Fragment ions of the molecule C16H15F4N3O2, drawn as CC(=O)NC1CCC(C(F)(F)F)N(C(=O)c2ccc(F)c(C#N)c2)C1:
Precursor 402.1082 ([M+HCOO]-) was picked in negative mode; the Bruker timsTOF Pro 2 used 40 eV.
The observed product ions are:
strong (>30%): 120.0250 [C7H3FN-] 227.0629 [C13H8FN2O-] 237.0469 254.0739 [C14H9FN3O-] 257.0535 [C14H7F2N2O-] 286.0998 [C15H13FN3O2-] 296.0849 316.0896 [C16H12F2N3O2-] 336.0964 [C16H13F3N3O2-] 356.1020 [C16H14F4N3O2-]
medium (5-30%): 175.0314 [C9H4FN2O-] 175.0511 209.0519 [C13H6FN2-] 225.0469 [C13H6FN2O-] 244.0280 253.0655 274.0800 [C14H10F2N3O-] 277.0598 [C14H8F3N2O-] 294.0848 297.0664 [C14H9F4N2O-]
Collision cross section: 181.6
